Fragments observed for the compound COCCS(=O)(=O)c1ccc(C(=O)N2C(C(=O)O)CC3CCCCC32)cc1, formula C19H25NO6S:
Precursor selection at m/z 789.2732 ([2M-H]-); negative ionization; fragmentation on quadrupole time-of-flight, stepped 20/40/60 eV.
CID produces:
0-5%: 350.1425 [C18H24NO4S-] 362.1064 [C18H20NO5S-]. 5-30%: 199.0431 [C9H11O3S-] 322.1478 [C17H24NO3S-]. 30-100%: 394.1324 [C19H24NO6S-].
